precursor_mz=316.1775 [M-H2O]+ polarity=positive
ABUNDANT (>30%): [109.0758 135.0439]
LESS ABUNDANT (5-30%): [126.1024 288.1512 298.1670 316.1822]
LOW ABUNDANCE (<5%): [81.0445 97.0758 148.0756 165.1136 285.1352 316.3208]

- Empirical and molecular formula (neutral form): C18H26N2O4
- Assign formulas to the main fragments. 298.1670 C18H22N2O2+; 135.0439 C8H7O2+
- Write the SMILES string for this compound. COc1ccc(C)cc1NC(=O)C(=O)NCC(O)C1CCCCC1
- Instrument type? Orbitrap ID-X
- Collision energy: NCE 30
